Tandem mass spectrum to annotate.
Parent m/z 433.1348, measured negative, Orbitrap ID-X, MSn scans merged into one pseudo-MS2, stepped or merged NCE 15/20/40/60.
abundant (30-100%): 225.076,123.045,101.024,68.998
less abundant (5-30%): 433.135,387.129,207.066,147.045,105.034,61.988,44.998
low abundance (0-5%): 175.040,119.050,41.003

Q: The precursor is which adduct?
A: [M+HCOO]-
Q: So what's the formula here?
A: C17H24O10
Q: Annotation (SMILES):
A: COC(=O)C1=COC(OC2OC(CO)C(O)C(O)C2O)C2C(CO)=CCC12
Q: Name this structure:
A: Geniposide
